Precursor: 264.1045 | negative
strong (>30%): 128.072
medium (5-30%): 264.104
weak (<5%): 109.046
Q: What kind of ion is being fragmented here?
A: [M-H]-
Q: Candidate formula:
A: C14H16FNO3
Q: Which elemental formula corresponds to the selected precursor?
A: C14H15FNO3-
Q: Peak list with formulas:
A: 128.072 C6H10NO2-; 109.046 C7H6F-
Q: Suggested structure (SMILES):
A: CC1(C(=O)O)CCN(C(=O)Cc2ccc(F)cc2)C1
Q: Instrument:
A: Bruker timsTOF Pro 2
Q: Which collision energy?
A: stepped 20/40/60 eV
Q: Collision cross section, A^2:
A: 164.1
